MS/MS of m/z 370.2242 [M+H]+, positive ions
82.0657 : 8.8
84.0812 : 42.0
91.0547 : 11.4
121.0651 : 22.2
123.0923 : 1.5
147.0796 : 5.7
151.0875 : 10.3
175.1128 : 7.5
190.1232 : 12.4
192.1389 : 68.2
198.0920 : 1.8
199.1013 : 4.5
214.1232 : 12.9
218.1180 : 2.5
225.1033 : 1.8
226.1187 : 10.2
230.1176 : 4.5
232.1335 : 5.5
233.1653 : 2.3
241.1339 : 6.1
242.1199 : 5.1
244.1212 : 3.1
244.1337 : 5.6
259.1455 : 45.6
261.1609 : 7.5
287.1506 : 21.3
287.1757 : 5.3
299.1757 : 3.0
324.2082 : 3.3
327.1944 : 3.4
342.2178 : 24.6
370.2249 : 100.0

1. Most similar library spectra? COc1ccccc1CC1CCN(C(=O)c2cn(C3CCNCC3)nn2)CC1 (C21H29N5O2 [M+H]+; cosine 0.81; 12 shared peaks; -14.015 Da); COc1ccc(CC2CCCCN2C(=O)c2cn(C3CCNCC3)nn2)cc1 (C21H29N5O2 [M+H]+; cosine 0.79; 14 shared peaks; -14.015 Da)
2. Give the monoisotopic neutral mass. 369.2165
3. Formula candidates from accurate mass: C11H29FN9O2P (+0.9 ppm), C20H27N5O2 (+1.2 ppm), C17H31ClF3N3 (+2.9 ppm); 34 CHNOPSFCl formulas within 10 ppm
4. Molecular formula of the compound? C20H27N5O2
5. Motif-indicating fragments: 91.0547 = benzyl/tropylium; 84.0812 = tetrahydropyridinium (piperidine type)
6. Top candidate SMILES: COc1ccccc1CC1CCCN1C(=O)c1cn(C2CCNCC2)nn1
7. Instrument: Bruker timsTOF Pro 2
8. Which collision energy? 20/40/60 eV combined
9. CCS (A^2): 193.8
